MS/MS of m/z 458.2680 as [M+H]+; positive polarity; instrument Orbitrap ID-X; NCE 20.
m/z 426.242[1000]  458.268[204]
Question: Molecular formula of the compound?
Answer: C30H35NO3
Question: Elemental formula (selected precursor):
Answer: C30H36NO3+
Question: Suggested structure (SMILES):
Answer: COC(OC)C1CCN(c2ccc(C3c4ccc(O)cc4CCC3c3ccccc3)cc2)CC1
Question: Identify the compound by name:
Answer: (5R,6S)-5-(4-(4-(Dimethoxymethyl)piperidin-1-yl)phenyl)-6-phenyl-5,6,7,8-tetrahydronaphthalen-2-ol
